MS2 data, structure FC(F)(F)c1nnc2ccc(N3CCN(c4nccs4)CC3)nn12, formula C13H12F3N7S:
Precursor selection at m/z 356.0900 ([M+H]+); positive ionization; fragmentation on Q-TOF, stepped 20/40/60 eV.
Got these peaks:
strong at m/z 336.0853 356.0918.
medium at m/z 127.0335 210.0594 230.0654 316.0788.
weak at m/z 100.0228 113.0176 141.0269.
CCS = 173.0
